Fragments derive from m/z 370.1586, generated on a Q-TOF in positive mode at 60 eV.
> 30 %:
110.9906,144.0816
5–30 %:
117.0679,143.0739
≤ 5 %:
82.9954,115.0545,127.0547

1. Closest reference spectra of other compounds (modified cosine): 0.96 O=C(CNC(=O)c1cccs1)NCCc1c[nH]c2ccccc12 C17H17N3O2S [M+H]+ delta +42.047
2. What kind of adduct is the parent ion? [M+H]+
3. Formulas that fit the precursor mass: C20H23N3O2S (+0.6 ppm), C17H24FN3O3S (-2.5 ppm), C18H28NO3PS (-3.9 ppm); 75 CHNOPSFCl formulas within 10 ppm
4. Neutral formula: C20H23N3O2S
5. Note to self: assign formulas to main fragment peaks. 144.0816 C10H10N+, 143.0739 C10H9N+, 127.0547 C10H7+, 115.0545 C9H7+, 110.9906 C5H3OS+
6. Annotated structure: CC(C)C(NC(=O)c1cccs1)C(=O)NCCc1c[nH]c2ccccc12
7. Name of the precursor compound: N-[2-(1H-indol-3-yl)ethyl]-3-methyl-2-[(thiophen-2-yl)formamido]butanamide
